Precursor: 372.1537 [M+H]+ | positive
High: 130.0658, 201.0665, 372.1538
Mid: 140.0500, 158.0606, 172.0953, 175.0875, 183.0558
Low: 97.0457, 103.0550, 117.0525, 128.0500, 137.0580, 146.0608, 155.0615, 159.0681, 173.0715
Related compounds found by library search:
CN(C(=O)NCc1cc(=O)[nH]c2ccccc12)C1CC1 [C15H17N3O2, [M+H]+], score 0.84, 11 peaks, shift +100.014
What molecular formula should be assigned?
C17H20F3N3O3
Note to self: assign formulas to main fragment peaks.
183.0558 C11H7N2O+; 175.0875 C7H12FN2O2+; 172.0953 C6H13F3NO+; 158.0606 C7H9FNO2+; 130.0658 C6H9FNO+
Functional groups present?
alcohol; urea; benzene ring; pyridine; trifluoromethyl
Name:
1-[(2-oxo-1,2-dihydroquinolin-4-yl)methyl]-3-[(2S,3S)-1,1,1-trifluoro-2-hydroxy-4-methylpentan-3-yl]urea
Output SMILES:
CC(C)C(NC(=O)NCc1cc(=O)[nH]c2ccccc12)C(O)C(F)(F)F
Instrument:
Bruker timsTOF Pro 2
Energy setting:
stepped 20/40/60 eV
CCS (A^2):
176.0
